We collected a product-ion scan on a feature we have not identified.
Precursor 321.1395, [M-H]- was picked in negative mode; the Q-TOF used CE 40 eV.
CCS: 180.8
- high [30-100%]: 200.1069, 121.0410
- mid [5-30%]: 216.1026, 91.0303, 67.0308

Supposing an [M-H]- ion, M works out to 321.1395 + 1.0073 = 322.1468 Da.
formula_candidates=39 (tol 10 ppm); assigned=C15H22N4O2S; error=+1.3 ppm; rdbe=7
Main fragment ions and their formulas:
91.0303 C5H3N2-, loss of C10H18N2O2S
67.0308 C3H3N2-, loss of C12H18N2O2S
Output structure CC(C)(C)S(=O)(=O)c1ccc(NCCCn2cccn2)cn1, formula C15H22N4O2S.
